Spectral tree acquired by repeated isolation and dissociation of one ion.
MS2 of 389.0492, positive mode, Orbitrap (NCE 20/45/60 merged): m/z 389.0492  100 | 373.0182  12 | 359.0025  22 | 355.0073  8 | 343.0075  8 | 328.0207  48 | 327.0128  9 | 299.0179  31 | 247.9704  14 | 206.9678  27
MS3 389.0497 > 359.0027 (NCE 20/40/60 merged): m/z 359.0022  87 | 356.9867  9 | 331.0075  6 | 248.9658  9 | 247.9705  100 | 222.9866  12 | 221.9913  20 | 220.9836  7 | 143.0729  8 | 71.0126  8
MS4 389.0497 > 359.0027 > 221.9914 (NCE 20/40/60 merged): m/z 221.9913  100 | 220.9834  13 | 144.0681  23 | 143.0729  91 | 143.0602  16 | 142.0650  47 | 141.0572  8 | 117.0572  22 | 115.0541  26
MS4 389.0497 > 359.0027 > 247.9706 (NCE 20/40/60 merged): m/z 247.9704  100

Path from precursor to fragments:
C18H18BrN2O3+ -(C2H6)-> C16H12BrN2O3+
adduct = [M+H]+
formula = C18H17BrN2O3
smiles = COc1cc(Nc2ccnc3ccc(Br)cc23)cc(OC)c1OC
name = SGC-GAK-1
